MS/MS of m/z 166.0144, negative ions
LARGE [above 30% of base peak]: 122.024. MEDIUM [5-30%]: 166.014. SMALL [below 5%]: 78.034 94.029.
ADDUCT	[M-H]-
CANDIDATE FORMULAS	C5H7F2NOS (+0.2 ppm), C7H5NO4 (-1.1 ppm)
FORMULA	C7H5NO4
CLASS	Pyridinecarboxylic acids and derivatives
NAME	quinolinic acid
SMILES	O=C(O)c1cccnc1C(=O)O
REPORTED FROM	Homo sapiens, Escherichia coli
INSTRUMENT	Orbitrap ID-X
COLLISION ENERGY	stepped or merged NCE 15/20/60
